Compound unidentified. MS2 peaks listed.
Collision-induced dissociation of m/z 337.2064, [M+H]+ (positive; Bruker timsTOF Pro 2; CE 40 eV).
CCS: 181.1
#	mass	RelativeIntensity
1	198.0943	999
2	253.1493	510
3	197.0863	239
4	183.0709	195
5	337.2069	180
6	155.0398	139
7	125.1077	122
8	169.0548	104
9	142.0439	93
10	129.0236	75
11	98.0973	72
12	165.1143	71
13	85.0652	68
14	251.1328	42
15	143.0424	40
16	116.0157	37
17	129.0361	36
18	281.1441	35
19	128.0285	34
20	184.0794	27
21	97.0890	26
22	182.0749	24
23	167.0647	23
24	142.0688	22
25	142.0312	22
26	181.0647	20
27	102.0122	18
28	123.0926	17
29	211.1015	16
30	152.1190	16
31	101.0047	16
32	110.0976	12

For [M+H]+ the neutral molecule weighs 337.2064 - 1.0073 = 336.1991.
24 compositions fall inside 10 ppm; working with C17H28N4OS (+2.2 ppm; RDBE 6).
Candidate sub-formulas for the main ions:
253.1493 C12H21N4S+, loss of C5H8O
197.0863 C8H13N4S+, loss of C9H16O
183.0709 C7H11N4S+, loss of C10H18O
169.0548 C6H9N4S+, loss of C11H20O
165.1143 C8H13N4+, loss of C9H16OS
98.0973 C6H12N+, loss of C11H17N3OS
85.0652 C5H9O+, loss of C12H20N4S
Proposed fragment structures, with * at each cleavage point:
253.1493 *n1c(SCC(=C)C)nnc1N1CCC(C)CC1
197.0863 *Sc1nnc(N2CCC(C)CC2)n1*
165.1143 *c1nnc(N2CCC(C)CC2)n1*
98.0973 *N1CCC(C)CC1
Taken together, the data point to C=C(C)CSc1nnc(N2CCC(C)CC2)n1CC1CCCO1 (C17H28N4OS).
The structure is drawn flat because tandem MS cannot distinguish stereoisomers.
